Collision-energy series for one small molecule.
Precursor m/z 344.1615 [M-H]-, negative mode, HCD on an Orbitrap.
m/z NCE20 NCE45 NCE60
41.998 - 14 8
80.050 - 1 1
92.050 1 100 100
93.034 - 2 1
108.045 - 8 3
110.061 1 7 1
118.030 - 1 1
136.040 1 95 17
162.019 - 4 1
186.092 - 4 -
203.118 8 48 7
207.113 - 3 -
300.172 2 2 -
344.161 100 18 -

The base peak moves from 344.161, C18H22N3O4-, at the lowest energy to 92.050, C6H6N-, at the highest.
Q: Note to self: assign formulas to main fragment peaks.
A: 203.118 C12H15N2O-, 136.040 C7H6NO2-, 92.050 C6H6N-, 41.998 CNO-
Q: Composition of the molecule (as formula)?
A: C18H23N3O4
Q: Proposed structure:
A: C1CN(C(=O)N2CCCC2)CCC1C(=O)Nc1ccc(C(=O)O)cc1
